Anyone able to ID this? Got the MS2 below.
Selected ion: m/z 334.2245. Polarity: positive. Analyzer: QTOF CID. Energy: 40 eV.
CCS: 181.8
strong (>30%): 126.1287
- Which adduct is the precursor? [M+H]+
- What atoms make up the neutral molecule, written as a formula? C17H27N5O2
- What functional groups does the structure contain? amide; tertiary amine; piperazine
- Give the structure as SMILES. CC(C(=O)N1CCN(c2ccc(=O)[nH]n2)CC1)N1CCCCCC1
